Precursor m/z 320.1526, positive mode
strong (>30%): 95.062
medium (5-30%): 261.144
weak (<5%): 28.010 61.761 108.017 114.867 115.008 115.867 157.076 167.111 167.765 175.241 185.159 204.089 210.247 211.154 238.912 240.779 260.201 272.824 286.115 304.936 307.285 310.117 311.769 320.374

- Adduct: [M+H]+
- Formula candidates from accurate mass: C9H24Cl2FN7 (-0.3 ppm), C17H22ClN3O (+0.6 ppm), C12H19F2N5O3 (-0.9 ppm), C14H23ClFN3O2 (-3.0 ppm), C8H23F2N7S2 (+9.0 ppm); 35 CHNOPSFCl formulas within 10 ppm
- Empirical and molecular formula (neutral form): C17H22ClN3O
- Elemental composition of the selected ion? C17H23ClN3O+
- MS2 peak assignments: 95.062 C5H7N2+
- Functional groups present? secondary amine, benzene ring, imidazole, aryl chloride
- Structure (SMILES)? Cn1cncc1CNCC1(c2ccc(Cl)cc2)CCOCC1
- Instrument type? Bruker timsTOF Pro 2
- Which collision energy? 40 eV
- Collision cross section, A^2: 261.6
